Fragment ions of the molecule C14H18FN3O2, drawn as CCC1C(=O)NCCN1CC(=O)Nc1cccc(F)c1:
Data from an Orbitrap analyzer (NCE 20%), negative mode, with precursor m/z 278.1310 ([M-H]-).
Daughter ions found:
Peak m/z     intensity    Annotation
110.041      851          C6H5FN-
125.072      45           C6H9N2O-
152.052      330          C8H7FNO-
278.131      999          C14H17FN3O2-
